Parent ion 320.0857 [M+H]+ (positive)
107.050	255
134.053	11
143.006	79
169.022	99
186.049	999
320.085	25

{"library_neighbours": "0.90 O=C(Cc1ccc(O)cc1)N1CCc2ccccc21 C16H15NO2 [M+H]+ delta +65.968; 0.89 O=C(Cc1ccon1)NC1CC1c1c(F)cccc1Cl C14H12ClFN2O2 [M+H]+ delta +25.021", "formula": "C17H15ClFNO2", "smiles": "O=C(Cc1ccccc1O)NC1CC1c1ccc(Cl)c(F)c1", "name": "N-[(1R,2S)-2-(4-chloro-3-fluorophenyl)cyclopropyl]-2-(2-hydroxyphenyl)acetamide", "instrument": "Bruker timsTOF Pro 2", "collision_energy": "20 eV", "ccs": "180.1"}
